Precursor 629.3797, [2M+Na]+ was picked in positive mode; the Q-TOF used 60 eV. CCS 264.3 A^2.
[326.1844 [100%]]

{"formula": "C17H25N3O2", "rdbe": "7"}
